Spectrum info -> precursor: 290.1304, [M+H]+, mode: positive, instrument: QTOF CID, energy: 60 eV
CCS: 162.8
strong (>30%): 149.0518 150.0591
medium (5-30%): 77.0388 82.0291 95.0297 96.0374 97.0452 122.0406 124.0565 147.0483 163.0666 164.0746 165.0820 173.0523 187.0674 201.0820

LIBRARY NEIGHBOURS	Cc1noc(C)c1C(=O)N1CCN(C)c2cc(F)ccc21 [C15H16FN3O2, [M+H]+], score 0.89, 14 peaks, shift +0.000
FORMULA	C15H16FN3O2
GROUPS	amide, aniline nitrogen, benzene ring, aryl fluoride
SMILES	Cc1noc(C)c1C(=O)N1CCN(C)c2ccc(F)cc21
